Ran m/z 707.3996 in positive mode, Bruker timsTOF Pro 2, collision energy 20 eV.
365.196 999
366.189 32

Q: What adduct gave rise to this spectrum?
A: [2M+Na]+
Q: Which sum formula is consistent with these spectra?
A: C19H26N4O2
Q: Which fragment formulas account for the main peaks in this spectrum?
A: 365.196 C19H26N4NaO2+
